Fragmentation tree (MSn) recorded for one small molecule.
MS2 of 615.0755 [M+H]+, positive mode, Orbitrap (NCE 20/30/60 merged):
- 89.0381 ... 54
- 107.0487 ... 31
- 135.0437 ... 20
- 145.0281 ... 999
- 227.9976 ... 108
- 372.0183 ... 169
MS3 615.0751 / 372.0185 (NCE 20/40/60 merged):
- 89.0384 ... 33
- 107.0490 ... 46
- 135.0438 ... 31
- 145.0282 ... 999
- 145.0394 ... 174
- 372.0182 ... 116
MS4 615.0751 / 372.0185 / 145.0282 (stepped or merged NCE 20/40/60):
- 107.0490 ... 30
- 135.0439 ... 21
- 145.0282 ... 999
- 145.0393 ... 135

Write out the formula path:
C29H25Cl2N2O7S+, minus C10H13NO4S gives C19H12Cl2NO3+, minus C10H7Cl2NO gives C9H5O2+
Empirical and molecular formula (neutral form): C29H24Cl2N2O7S. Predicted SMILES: CS(=O)(=O)c1cccc(CC(NC(=O)c2c(Cl)cc3c(c2Cl)CCN(C(=O)c2ccc4ccoc4c2)C3)C(=O)O)c1. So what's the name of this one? Lifitegrast.
